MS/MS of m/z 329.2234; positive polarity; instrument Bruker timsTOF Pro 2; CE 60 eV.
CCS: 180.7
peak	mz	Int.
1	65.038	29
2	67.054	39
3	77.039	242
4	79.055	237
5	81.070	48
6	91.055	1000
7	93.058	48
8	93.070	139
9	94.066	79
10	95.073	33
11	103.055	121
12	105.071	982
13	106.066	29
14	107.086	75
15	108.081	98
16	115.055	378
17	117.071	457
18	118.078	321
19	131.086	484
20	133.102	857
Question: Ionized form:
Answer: [M+H]+
Question: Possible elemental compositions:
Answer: C18H33O3P (-1.9 ppm), C19H33ClO2 (-2.4 ppm), C20H28N2O2 (+3.2 ppm), C15H28F4N2O (+7.2 ppm); 19 CHNOPSFCl formulas within 10 ppm
Question: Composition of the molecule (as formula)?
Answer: C20H28N2O2
Question: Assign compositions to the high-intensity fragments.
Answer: 133.102 C10H13+; 131.086 C10H11+; 118.078 C9H10+; 117.071 C9H9+; 115.055 C9H7+; 105.071 C8H9+; 91.055 C7H7+; 77.039 C6H5+
Question: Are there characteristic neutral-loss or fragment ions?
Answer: 91.055 = benzyl/tropylium; 77.039 = phenyl
Question: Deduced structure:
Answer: Cc1cccc(C(C)NC(=O)NCC23CC2COC32CCC2)c1C
